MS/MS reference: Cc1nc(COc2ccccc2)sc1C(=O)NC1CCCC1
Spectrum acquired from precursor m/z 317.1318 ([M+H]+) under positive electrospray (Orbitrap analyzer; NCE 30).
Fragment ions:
84.080	999
112.021	695
114.037	236
155.027	601
195.095	272
223.090	892
224.098	710
261.060	290
